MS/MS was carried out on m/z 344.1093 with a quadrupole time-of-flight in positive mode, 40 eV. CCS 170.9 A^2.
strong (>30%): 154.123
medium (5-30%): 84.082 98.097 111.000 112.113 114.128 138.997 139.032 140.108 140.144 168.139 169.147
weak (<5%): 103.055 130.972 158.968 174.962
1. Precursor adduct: [M+H]+
2. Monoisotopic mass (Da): 343.1009
3. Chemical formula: C16H22ClNO3S
4. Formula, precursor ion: C16H23ClNO3S+
5. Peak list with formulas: 169.147 C10H19NO+; 168.139 C10H18NO+; 154.123 C9H16NO+; 140.108 C8H14NO+; 114.128 C7H16N+; 112.113 C7H14N+; 98.097 C6H12N+; 84.082 C5H10N+
6. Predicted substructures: amide, sulfone, benzene ring, piperidine, aryl chloride
7. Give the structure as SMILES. CC1CC(C)CN(C(=O)C(C)S(=O)(=O)c2ccccc2Cl)C1
